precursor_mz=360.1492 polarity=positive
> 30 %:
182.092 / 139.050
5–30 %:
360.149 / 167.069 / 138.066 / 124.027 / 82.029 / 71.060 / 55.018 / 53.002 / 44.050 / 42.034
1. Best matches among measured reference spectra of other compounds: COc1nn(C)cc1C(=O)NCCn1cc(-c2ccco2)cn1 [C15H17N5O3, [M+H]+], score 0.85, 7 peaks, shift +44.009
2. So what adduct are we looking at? [M+H]+
3. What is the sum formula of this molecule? C17H21N5O2S
4. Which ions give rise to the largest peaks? 182.092 C8H12N3O2+, 139.050 C6H7N2O2+, 82.029 C4H4NO+
5. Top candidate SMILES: Cc1c(-c2cccs2)c(C)nn1CCNC(=O)c1cn(C)nc1OC
6. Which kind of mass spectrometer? Orbitrap ID-X, MSn scans merged into one pseudo-MS2
7. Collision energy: NCE 20/30/40/60 merged
